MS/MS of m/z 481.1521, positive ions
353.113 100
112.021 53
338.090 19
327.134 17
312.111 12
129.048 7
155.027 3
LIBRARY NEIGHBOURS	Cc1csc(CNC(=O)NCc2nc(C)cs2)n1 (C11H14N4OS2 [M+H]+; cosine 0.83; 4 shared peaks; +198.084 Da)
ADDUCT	[M+H]+
CANDIDATE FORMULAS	C28H16N8O (+0.2 ppm), C12H21F5N10O3S (+1.9 ppm), C17H24ClF3N8OS (+2.9 ppm), C24H24N4O5S (-4.0 ppm); 185 CHNOPSFCl formulas within 5 ppm
FORMULA	C24H24N4O5S
FRAGMENTS	353.113 C19H17N2O5+; 338.090 C18H14N2O5+; 112.021 C5H6NS+
CLASS	Organooxygen compounds / Ethers
SMILES	COc1cc(Oc2ccnc3cc(OC)c(OC)cc23)ccc1NC(=O)NC(C)c1nccs1
INSTRUMENT	Orbitrap ID-X
COLLISION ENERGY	NCE 45
